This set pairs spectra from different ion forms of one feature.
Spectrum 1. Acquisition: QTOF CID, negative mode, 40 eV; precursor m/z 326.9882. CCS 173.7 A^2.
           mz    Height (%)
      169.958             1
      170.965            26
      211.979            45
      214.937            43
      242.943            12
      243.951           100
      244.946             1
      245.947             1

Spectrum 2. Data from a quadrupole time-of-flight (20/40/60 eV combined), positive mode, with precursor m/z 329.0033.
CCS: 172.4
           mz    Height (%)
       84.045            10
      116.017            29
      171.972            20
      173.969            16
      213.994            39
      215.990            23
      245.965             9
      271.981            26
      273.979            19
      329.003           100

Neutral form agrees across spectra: 327.9955 from 326.9882 as [M-H]-; 327.9960 from 329.0033 as [M+H]+.
FORMULA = C12H10Cl2N4OS
FRAGMENTS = from the [M-H]- precursor, 243.951 C8H4Cl2N3S-; 211.979 C8H4Cl2N3-
SMILES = O=C1NCCC1Sc1n[nH]c(-c2cc(Cl)cc(Cl)c2)n1
